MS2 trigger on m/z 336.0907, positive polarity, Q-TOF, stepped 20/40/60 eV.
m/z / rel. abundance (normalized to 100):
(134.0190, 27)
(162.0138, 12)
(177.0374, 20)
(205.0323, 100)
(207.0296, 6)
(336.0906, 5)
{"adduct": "[M+H]+", "formula": "C16H17NO5S", "smiles": "COc1ccc2sc(C(=O)N3CCOC(C(=O)O)C3)c(C)c2c1"}
